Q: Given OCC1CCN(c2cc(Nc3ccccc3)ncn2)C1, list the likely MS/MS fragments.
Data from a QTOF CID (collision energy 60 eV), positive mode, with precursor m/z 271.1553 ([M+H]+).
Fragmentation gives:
Major (> 30 %): [77.040 [C6H5+] 143.061 [C9H7N2+] 199.099 [C11H11N4+]]
Moderate (5–30 %): [93.058 [C6H7N+] 116.050 145.077 [C9H9N2+] 155.061 [C10H7N2+] 239.130 [C14H15N4+]]
